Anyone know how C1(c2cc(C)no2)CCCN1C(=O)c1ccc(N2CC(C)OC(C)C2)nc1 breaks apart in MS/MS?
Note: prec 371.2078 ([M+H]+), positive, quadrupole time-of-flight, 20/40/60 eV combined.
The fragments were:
371.2089; 100.0 <C20H27N4O3+> | 161.0713; 37.8 <C9H9N2O+> | 219.1135; 35.7 <C12H15N2O2+> | 134.0714; 11.9 <C7H8N3+> | 313.1668; 10.6 <C17H21N4O2+> | 133.0765; 8.7 <C8H9N2+> | 106.0657; 5.2 <C7H8N+> | 192.1265; 5.2 <C11H16N2O+> | 118.0531; 4.8 <C7H6N2+> | 174.1139; 4.4 | 201.1028; 4.1 <C12H13N2O+> | 163.0871; 4.0 <C9H11N2O+> | 78.0347; 3.2 <C5H4N+> | 353.1977; 3.1 <C20H25N4O2+> | 132.0705; 2.3 <C8H8N2+> | 119.0609; 2.2 <C7H7N2+>
CCS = 192.6
